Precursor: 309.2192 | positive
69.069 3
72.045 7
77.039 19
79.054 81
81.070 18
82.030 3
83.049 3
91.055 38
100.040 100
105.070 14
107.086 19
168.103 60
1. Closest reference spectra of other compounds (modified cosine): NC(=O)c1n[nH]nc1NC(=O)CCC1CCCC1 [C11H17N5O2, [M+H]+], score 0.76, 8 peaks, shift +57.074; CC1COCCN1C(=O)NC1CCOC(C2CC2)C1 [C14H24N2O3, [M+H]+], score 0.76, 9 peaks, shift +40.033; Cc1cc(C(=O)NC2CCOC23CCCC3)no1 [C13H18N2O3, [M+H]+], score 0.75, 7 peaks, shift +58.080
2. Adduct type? [M+H]+
3. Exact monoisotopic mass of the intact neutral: 308.2100
4. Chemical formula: C17H28N2O3
5. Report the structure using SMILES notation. O=C(CCC(=O)NC1CCOC(C2CC2)C1)NC1CCCC1
6. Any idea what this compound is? N-cyclopentyl-N'-(2-cyclopropyloxan-4-yl)butanediamide
7. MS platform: Bruker timsTOF Pro 2
8. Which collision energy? 40 eV
9. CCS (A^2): 180.6
